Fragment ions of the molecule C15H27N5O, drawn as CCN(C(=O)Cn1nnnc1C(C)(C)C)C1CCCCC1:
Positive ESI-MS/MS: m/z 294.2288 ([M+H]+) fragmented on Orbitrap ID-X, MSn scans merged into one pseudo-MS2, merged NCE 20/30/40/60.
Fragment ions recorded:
**big peaks (above 30% of base peak)** 44.049, 55.054, 83.085, 126.128, 168.138, 294.229
**mid-size peaks (5-30%)** 56.049, 58.065, 81.070, 84.081, 86.060, 88.076, 106.065, 140.143, 151.050, 183.149, 266.223
**small peaks (below 5%)** 44.013, 79.054, 101.071
